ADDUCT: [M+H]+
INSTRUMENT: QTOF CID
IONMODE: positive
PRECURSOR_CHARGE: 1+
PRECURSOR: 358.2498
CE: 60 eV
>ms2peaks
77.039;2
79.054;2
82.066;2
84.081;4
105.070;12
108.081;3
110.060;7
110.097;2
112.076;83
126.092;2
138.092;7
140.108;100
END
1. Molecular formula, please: C21H31N3O2
2. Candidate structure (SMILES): O=C(NCc1cccc(CN2CCCC2)c1)C1(N2CCOCC2)CCC1
